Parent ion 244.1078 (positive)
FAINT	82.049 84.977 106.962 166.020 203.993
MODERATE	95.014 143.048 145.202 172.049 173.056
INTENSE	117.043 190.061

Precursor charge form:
[M+H]+
What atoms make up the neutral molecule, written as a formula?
C13H13N3O2
What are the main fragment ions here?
190.061 C9H8N3O2+, 173.056 C9H7N3O+, 172.049 C9H6N3O+
Which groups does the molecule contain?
ester; pyridine; pyrazole
SMILES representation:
C=CC(C)OC(=O)c1cccc(-n2cccn2)n1
Instrument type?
Bruker timsTOF Pro 2
Collision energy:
stepped 20/40/60 eV
CCS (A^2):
234.1
